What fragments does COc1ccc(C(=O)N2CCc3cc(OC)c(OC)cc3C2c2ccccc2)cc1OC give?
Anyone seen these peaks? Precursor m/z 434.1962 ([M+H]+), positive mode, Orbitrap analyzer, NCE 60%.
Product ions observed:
[
{79.0537, 6} = C6H7+
{91.0538, 5} = C7H7+
{94.0409, 3} = C6H6O+
{95.0487, 4} = C6H7O+
{109.0643, 4} = C7H9O+
{122.0358, 5} = C7H6O2+
{137.0593, 6} = C8H9O2+
{155.0698, 12}
{165.0542, 100} = C9H9O3+
]
